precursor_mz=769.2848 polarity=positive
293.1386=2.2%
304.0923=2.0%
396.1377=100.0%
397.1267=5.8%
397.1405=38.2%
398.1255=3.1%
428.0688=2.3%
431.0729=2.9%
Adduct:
[2M+Na]+
Which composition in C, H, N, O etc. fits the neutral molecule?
C19H23N3O3S
What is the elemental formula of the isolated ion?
C38H46N6NaO6S2+
MS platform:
Bruker timsTOF Pro 2
Collision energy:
40 eV
CCS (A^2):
261.8
